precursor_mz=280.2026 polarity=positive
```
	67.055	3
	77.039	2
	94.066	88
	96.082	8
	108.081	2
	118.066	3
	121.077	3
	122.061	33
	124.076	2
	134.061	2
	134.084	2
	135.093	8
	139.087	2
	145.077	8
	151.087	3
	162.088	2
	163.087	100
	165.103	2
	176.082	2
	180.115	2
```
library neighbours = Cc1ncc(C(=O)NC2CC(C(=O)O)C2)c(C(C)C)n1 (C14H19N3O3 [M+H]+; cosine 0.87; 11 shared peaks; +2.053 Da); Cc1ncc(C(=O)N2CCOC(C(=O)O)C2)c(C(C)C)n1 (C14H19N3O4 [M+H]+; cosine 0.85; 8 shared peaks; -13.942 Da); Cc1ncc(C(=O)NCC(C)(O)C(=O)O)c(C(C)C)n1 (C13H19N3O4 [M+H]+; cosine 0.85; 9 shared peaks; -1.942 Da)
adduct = [M+H]+
formula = C15H25N3O2
fragments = 163.087 C9H11N2O+, 151.087 C8H11N2O+, 145.077 C9H9N2+, 135.093 C8H11N2+, 121.077 C7H9N2+, 96.082 C6H10N+, 67.055 C5H7+
smiles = C(NC(=O)c1cnc(C)nc1C(C)C)C(C)(O)C(C)C
instrument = Bruker timsTOF Pro 2
collision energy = 40 eV
ccs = 174.7
